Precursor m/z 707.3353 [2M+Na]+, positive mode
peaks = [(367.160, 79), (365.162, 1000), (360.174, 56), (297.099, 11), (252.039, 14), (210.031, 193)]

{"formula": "C15H26N4O3S", "precursor_ion": "C30H52N8NaO6S2+", "smiles": "CCN(C(=O)CCNS(=O)(=O)c1cn(C)c(C)n1)C1CCCC1", "name": "N-cyclopentyl-3-(1,2-dimethyl-1H-imidazole-4-sulfonamido)-N-ethylpropanamide", "instrument": "Bruker timsTOF Pro 2", "collision_energy": "60 eV", "ccs": "259.5"}
